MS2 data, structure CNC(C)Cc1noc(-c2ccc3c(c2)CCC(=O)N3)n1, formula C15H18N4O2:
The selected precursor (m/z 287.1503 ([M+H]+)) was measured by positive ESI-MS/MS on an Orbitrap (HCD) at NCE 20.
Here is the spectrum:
58.0651 29 C3H8N+
97.0760 32
114.1026 3 C5H12N3+
115.0867 2
174.0553 74
230.0929 10 C12H12N3O2+
270.1243 4 C15H16N3O2+
287.1507 100 C15H19N4O2+
